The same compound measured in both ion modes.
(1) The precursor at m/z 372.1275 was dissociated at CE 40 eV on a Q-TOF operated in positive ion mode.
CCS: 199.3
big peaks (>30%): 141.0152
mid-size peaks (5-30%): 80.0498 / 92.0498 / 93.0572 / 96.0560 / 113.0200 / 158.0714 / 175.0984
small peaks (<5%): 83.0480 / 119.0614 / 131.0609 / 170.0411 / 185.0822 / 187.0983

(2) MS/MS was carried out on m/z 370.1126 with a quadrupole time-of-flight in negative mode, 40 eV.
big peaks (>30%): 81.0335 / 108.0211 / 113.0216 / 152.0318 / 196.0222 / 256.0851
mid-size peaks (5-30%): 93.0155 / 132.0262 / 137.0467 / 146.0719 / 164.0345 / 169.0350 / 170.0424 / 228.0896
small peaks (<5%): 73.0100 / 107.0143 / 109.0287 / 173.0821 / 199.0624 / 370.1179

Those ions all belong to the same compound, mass 371.1202 from 372.1275 as [M+H]+; 371.1199 from 370.1126 as [M-H]-.
Formula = C18H15F2N5O2
Fragments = from the [M+H]+ precursor, 175.0984 C9H11N4+, 158.0714 C9H8N3+, 141.0152 C7H3F2O+, 96.0560 C4H6N3+, 80.0498 C5H6N+
Smiles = O=C(CNC(=O)c1cc(F)cc(F)c1)Nc1cnn(Cc2ccncc2)c1
